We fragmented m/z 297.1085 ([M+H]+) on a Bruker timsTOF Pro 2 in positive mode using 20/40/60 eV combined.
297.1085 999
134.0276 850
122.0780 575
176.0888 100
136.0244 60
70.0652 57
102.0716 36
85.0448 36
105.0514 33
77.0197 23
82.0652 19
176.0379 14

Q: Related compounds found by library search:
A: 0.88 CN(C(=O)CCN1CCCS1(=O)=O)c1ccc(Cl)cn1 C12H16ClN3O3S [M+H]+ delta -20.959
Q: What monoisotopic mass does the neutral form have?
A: 296.1006
Q: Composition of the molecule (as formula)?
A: C11H18F2N2O3S
Q: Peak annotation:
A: 176.0888 C8H12F2NO+; 134.0276 C4H8NO2S+; 122.0780 C5H10F2N+; 102.0716 C5H9FN+; 70.0652 C4H8N+
Q: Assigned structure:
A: O=C(CCN1CCCS1(=O)=O)N1CC(CC(F)F)C1
